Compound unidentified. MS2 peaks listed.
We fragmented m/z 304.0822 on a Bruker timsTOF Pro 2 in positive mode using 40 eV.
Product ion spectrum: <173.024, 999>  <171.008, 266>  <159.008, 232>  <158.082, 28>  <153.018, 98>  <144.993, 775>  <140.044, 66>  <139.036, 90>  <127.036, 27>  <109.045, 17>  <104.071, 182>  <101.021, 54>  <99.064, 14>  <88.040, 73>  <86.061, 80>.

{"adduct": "[M+H]+", "formula": "C13H15F2NO3S", "groups": "carboxylic acid; amide; thioether; benzene ring; aryl fluoride", "smiles": "CN(CCC(=O)O)C(=O)CCSc1cc(F)ccc1F", "name": "3-{3-[(2,5-difluorophenyl)sulfanyl]-N-methylpropanamido}propanoic acid"}
